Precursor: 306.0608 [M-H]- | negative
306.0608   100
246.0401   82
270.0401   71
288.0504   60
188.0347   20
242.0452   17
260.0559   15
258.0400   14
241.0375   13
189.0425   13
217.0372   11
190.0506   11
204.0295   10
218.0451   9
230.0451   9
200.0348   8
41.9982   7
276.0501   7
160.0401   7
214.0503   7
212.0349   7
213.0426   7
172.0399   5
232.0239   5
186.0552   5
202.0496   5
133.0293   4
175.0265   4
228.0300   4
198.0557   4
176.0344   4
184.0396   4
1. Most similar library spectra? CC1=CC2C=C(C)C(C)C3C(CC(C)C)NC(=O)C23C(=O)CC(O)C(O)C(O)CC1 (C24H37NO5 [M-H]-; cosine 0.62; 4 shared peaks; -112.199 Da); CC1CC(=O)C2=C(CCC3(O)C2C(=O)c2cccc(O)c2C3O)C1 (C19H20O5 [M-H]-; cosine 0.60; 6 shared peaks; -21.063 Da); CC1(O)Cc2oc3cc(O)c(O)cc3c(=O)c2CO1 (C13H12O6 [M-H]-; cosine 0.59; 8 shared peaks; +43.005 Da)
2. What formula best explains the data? C14H13NO7
3. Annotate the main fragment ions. 288.0504 C14H10NO6-; 270.0401 C14H8NO5-; 260.0559 C13H10NO5-; 258.0400 C13H8NO5-; 246.0401 C12H8NO5-; 242.0452 C13H8NO4-; 241.0375 C13H7NO4-; 188.0347 C10H6NO3-
4. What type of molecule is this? Organoheterocyclic compounds > Quinolines and derivatives > Benzoquinolines
5. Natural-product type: Alkaloids; Tyrosine alkaloids
6. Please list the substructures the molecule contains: lactam; phenol; alcohol; benzene ring
7. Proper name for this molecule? Narciclasine
8. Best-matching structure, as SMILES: O=C1NC2C(=CC(O)C(O)C2O)c2cc3c(c(O)c21)OCO3
9. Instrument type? Orbitrap ID-X
10. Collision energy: NCE 20/30/60 merged
